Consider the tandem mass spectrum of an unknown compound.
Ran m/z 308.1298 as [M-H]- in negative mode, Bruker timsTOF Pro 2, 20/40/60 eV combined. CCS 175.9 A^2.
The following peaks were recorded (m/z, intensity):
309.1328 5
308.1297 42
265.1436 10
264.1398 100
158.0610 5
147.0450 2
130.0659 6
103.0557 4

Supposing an [M-H]- ion, M works out to 308.1298 + 1.0073 = 309.1371 Da.
Accurate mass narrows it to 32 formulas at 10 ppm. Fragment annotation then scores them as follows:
C16H20FNO4 -1.8 ppm, 89%
C19H19NO3 +1.9 ppm, 89%
C13H20N5O2P +5.2 ppm, 89%
Result: C19H19NO3 (+1.9 ppm, RDBE 11). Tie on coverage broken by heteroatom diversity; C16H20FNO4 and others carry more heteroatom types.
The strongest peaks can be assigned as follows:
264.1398 C18H18NO-, loss of carbon dioxide (CO2)
158.0610 C10H8NO-, loss of C9H10O2
130.0659 C9H8N-, loss of C10H10O3
103.0557 C8H7-, loss of C11H11NO3
Bond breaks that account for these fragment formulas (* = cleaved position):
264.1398 *c1cccc2c1CN(C(=O)c1ccccc1CC)CC2
130.0659 *c1cccc2c1CN(*)CC2
103.0557 *c1ccccc1CC
The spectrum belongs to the C19H19NO3 compound CCc1ccccc1C(=O)N1CCc2cccc(C(=O)O)c2C1.
